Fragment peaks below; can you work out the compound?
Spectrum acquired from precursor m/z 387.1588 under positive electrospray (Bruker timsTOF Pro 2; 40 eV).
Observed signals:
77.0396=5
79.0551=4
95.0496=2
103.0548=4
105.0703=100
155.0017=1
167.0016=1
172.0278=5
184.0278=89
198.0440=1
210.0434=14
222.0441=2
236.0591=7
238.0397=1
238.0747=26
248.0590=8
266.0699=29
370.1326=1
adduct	[M+H]+
formula	C20H23ClN4O2
name	5-chloro-6-(4-{[(4-methylphenyl)methyl]carbamoyl}piperidin-1-yl)pyridine-3-carboxamide
smiles	Cc1ccc(CNC(=O)C2CCN(c3ncc(C(N)=O)cc3Cl)CC2)cc1
